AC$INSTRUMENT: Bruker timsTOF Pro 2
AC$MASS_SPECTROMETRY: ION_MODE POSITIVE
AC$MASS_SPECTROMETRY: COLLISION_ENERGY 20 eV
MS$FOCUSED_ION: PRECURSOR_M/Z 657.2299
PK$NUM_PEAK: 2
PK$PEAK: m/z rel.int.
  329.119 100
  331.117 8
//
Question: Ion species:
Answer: [2M+H]+
Question: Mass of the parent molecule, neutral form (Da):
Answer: 328.1106
Question: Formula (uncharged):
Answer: C15H16N6OS
Question: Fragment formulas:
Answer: 329.119 C15H17N6OS+
